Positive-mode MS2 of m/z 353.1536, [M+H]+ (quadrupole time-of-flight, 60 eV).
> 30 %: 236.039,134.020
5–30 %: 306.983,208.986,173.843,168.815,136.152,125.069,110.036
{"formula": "C17H24N2O4S", "smiles": "Cc1cccc(S(=O)(=O)N2CCC(C3CCC(C(N)=O)O3)CC2)c1"}
